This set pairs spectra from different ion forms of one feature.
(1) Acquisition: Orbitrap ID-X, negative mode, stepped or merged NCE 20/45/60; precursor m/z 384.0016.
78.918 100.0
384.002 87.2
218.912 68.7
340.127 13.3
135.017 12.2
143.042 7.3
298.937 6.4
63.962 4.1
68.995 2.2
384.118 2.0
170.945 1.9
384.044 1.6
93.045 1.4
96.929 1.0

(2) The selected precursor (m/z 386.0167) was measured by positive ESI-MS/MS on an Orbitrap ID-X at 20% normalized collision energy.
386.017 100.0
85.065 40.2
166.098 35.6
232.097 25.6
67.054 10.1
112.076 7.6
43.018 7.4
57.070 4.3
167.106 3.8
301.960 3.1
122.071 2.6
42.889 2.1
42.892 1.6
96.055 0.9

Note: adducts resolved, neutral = 385.0089 from 384.0016 as [M-H]-; 385.0094 from 386.0167 as [M+H]+.
Formula	C14H16BrN3O3S
Fragments	from the [M+H]+ precursor, 166.098 C8H12N3O+, 85.065 C5H9O+, 67.054 C5H7+, 57.070 C4H9+, 43.018 C2H3O+
Smiles	O=S(=O)(Nc1cnn(CC2CCCO2)c1)c1cccc(Br)c1
